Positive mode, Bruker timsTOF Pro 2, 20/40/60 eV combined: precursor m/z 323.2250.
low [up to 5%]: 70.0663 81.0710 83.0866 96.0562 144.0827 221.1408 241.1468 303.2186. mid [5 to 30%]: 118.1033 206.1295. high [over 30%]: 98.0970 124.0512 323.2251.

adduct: [M+H]+
formula: C17H27FN4O
smiles: Cc1cc(NC(=O)N2CCCC(C)(F)C2)nn1C1CCCCC1
name: N-(1-cyclohexyl-5-methyl-1H-pyrazol-3-yl)-3-fluoro-3-methylpiperidine-1-carboxamide
